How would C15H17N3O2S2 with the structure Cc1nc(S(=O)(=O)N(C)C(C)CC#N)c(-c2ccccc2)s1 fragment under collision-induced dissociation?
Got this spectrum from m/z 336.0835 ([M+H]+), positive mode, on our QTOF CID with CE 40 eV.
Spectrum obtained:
89.040 96
116.050 39
121.011 820
133.011 999
135.999 55
137.006 97
140.984 63
152.983 100
153.001 66
162.002 78
164.017 181
164.984 195
168.978 277
174.038 302 C10H8NS+
189.025 336
195.990 320 C8H6NOS2+
196.975 469
210.005 37 C9H8NOS2+
238.000 137 C10H8NO2S2+
295.057 35 C13H15N2O2S2+
Collision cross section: 168.2
